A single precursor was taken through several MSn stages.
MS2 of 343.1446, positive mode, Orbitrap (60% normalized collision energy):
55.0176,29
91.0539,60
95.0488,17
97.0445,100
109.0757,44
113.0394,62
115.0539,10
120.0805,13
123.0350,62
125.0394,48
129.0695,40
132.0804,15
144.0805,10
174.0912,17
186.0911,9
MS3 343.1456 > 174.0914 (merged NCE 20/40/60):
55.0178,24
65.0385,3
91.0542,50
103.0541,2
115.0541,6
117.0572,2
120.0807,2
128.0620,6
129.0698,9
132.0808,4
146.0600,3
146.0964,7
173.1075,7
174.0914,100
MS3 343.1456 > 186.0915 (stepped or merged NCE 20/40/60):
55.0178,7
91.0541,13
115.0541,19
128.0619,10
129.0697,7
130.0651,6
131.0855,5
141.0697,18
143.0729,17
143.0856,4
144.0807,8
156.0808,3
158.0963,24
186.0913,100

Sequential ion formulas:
C19H20FN2O3+ -(C8H8FNO2)-> C11H12NO+
C19H20FN2O3+ -(C7H8FNO2)-> C12H12NO+
Question: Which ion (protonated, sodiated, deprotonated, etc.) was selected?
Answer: [M+H]+
Question: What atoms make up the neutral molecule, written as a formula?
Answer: C19H19FN2O3
Question: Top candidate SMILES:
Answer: O(CC(=O)NC1CCC(=O)NC1c1ccccc1)c1ccc(F)cc1
